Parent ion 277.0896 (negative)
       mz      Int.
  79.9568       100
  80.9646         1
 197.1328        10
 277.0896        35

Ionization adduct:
[M-H]-
What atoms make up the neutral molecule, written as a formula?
C15H18O3S
In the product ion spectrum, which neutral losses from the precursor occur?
O3S (sulfur trioxide) to 197.1328
Informative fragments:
79.9568 = SO3 radical anion
Groups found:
sulfonic acid
What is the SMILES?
Cc1cc(S(=O)(=O)O)c2c(C)ccc(C(C)C)cc1-2
Which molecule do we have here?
Gualenic acid
MS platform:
Orbitrap ID-X
CE:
NCE 30
